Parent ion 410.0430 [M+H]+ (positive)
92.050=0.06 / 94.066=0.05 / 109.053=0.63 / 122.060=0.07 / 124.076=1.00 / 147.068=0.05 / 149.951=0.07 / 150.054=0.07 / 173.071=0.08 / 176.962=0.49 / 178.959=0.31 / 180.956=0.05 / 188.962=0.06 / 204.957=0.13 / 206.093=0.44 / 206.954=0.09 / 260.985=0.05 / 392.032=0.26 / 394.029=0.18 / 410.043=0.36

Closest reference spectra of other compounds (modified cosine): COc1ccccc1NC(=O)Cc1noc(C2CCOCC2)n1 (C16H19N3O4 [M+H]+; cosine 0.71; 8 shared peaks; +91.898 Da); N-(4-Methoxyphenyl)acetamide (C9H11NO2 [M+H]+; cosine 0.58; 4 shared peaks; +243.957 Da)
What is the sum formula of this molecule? C16H13Cl2N5O4
Fragment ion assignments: 392.032 C16H12Cl2N5O3+; 206.093 C10H12N3O2+; 176.962 C5H3Cl2N2O+; 124.076 C7H10NO+; 122.060 C7H8NO+
Canonical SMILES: COc1ccccc1NC(=O)Cc1noc(Cn2ncc(Cl)c(Cl)c2=O)n1
Which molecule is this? 2-{5-[(4,5-dichloro-6-oxo-1,6-dihydropyridazin-1-yl)methyl]-1,2,4-oxadiazol-3-yl}-N-(2-methoxyphenyl)acetamide
Instrument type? Bruker timsTOF Pro 2
CE: stepped 20/40/60 eV
Collision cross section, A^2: 184.6
